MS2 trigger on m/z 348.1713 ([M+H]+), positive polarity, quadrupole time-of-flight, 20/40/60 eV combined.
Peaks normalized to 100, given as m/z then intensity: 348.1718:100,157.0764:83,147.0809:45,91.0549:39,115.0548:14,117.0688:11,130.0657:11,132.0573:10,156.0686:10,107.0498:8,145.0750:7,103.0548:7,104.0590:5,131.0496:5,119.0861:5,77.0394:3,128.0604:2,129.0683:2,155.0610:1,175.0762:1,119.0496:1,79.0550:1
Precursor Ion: C21H22N3O2+
Formula: C21H21N3O2
Rdbe: 13
Groups: amide; methoxy; benzene ring; imidazole
Smiles: n1ccn(-c2ccccc2)c1CNC(=O)C1(c2cccc(OC)c2)CC1
Name: 1-(3-methoxyphenyl)-N-[(1-phenyl-1H-imidazol-2-yl)methyl]cyclopropane-1-carboxamide
